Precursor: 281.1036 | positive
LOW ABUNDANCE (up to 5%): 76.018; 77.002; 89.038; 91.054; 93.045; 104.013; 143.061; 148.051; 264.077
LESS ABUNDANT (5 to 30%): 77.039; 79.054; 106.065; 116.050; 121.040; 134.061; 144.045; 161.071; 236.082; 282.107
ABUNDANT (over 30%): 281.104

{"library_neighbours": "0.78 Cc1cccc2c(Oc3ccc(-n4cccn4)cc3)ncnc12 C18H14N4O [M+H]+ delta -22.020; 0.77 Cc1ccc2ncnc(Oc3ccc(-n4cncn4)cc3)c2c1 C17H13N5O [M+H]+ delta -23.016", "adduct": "[M+H]+", "neutral_mass": "280.0960", "candidate_formulas": "C15H12N4O2 (+1.1 ppm), C8H12N10S (-1.4 ppm), C14H16O6 (+5.8 ppm), C12H18F2O3S (+6.6 ppm); 30 CHNOPSFCl formulas within 10 ppm", "formula": "C15H12N4O2", "fragments": "236.082 C14H10N3O+; 161.071 C9H9N2O+; 144.045 C9H6NO+; 121.040 C6H5N2O+; 77.039 C6H5+", "neutral_losses": "CH3NO (formamide (or NH3 + CO)) to 236.082", "smiles": "Cc1cccc2c(Oc3cncc(C(N)=O)c3)ncnc12", "name": "5-[(8-methylquinazolin-4-yl)oxy]pyridine-3-carboxamide", "instrument": "Bruker timsTOF Pro 2", "collision_energy": "stepped 20/40/60 eV", "ccs": "169.0"}
